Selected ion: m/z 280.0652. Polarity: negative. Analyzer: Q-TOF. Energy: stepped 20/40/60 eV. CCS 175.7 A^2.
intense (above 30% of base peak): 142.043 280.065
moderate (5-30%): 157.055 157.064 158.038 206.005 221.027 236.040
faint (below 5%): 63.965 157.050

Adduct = [M-H]-
Neutral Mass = 281.0722
Precursor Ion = C13H14NO4S-
Fragments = 236.040 C11H10NO3S-; 221.027 C11H9O3S-; 157.064 C11H9O-; 142.043 C10H6O-
Formula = C13H15NO4S
Rdbe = 7
Groups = alcohol; methoxy; sulfonamide; benzene ring
Name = N-(2-hydroxyethyl)-6-methoxynaphthalene-2-sulfonamide
Smiles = COc1ccc2cc(S(=O)(=O)NCCO)ccc2c1
